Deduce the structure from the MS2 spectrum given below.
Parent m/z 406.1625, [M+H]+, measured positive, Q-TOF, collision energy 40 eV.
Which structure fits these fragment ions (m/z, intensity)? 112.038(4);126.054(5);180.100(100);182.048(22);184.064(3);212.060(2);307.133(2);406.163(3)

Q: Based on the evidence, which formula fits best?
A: C17H23ClF3N5O
Q: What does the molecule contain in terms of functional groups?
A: amide, tertiary amine, aniline nitrogen, piperidine, pyrrolidine, pyrimidine, trifluoromethyl
Q: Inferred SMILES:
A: C(=O)(NCC1CCN(CC(F)(F)F)CC1)c1nc(N2CCCC2)ncc1Cl
